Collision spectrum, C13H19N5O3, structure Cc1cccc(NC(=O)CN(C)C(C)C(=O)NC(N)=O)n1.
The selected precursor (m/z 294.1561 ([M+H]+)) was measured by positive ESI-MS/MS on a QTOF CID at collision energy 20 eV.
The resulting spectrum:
- > 30 %: 149.0717; 206.1296; 277.1299
- 5–30 %: 141.0673; 179.1052; 234.1212
- ≤ 5 %: 109.0787; 141.0744; 151.0881; 180.1008; 188.1182; 235.1280
CCS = 166.4
